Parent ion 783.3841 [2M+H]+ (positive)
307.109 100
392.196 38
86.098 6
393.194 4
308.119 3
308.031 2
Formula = C23H25N3O3
Precursor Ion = C46H51N6O6+
Fragments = 392.196 C23H26N3O3+, 307.109 C18H15N2O3+, 86.098 C5H12N+
Smiles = O=C(Nc1ccccc1C(=O)NC1CCCC1)c1cccc(N2CCCC2=O)c1
Instrument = Bruker timsTOF Pro 2
Collision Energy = 40 eV
Ccs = 286.4
